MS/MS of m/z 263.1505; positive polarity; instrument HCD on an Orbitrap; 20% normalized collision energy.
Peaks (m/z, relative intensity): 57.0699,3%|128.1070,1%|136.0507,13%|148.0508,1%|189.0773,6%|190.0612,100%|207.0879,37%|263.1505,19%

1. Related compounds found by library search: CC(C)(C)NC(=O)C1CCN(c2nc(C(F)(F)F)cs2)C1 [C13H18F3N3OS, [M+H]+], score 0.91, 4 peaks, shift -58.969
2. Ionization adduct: [M+H]+
3. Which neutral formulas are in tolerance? C13H18N4O2 (+0.9 ppm), C13H26OS2 (+2.7 ppm), C10H19FN4O3 (-3.4 ppm), C8H19ClN8 (+4.2 ppm)
4. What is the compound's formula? C13H18N4O2
5. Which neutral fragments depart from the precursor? C4H8 (butene) to 207.0879
6. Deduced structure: CC(C)(C)NC(=O)CCn1nc2ccccn2c1=O
